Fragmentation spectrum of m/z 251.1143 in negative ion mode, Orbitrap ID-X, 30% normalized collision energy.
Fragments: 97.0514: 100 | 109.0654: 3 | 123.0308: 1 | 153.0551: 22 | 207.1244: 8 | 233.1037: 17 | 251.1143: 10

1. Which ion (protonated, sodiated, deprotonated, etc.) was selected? [M-H]-
2. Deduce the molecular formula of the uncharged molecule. C11H16N4O3
3. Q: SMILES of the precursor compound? Cc1nc(NC(=O)C2CCCC(C(=O)O)C2)n[nH]1
